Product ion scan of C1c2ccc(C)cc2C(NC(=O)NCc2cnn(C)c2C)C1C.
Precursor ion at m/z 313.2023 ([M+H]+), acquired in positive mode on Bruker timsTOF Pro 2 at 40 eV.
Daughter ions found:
strong, above 30% of base peak: 109.0764, 145.1017. medium, 5-30%: 97.0763, 105.0702, 130.0783, 152.0823. weak, below 5%: 117.0703, 143.0859.
CCS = 185.1
